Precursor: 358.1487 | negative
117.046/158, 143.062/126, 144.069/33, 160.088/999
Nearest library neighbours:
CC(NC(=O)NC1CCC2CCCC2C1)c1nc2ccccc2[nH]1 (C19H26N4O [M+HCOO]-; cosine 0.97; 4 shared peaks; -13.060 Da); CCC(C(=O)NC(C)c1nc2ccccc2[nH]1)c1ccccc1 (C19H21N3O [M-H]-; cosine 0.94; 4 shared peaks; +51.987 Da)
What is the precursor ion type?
[M-H]-
Give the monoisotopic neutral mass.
359.1558
Formulas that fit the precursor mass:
C18H19F2N5O (+0.6 ppm), C20H25NO3S (+1.3 ppm), C11H22N9O3P (-6.5 ppm), C16H21N7OS (+8.8 ppm); 62 CHNOPSFCl formulas within 10 ppm
Formula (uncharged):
C18H19F2N5O
Formula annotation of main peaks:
160.088 C9H10N3-, 143.062 C9H7N2-, 117.046 C7H5N2-
Structural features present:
amide; benzene ring; imidazole; alkyne
In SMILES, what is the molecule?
C#CCCC1(CCC(=O)NC(C)c2nc3ccccc3n2C(F)F)N=N1
Instrument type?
Bruker timsTOF Pro 2
Energy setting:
40 eV
CCS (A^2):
193.6
